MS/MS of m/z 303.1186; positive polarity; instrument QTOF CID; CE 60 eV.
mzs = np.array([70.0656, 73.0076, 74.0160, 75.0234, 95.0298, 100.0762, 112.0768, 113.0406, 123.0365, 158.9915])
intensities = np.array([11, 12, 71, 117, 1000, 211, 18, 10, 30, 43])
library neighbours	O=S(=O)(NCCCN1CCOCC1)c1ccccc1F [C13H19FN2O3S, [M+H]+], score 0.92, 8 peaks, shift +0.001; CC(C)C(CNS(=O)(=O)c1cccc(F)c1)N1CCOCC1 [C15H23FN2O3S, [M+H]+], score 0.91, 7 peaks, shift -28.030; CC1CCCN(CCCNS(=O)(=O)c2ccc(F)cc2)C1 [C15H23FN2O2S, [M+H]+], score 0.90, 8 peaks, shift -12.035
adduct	[M+H]+
formula	C13H19FN2O3S
groups	tertiary amine; sulfonamide; benzene ring; morpholine; aryl fluoride
smiles	O=S(=O)(NCCCN1CCOCC1)c1cccc(F)c1
name	3-fluoro-N-[3-(morpholin-4-yl)propyl]benzene-1-sulfonamide
